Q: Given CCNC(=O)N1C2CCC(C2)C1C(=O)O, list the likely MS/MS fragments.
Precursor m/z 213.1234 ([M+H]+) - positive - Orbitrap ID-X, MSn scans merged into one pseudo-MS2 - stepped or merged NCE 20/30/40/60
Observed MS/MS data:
tall (above 30% of base peak): 68.049,96.081,142.086,167.118
medium (5-30%): 79.054,213.124
short (below 5%): 44.013,74.023,140.071
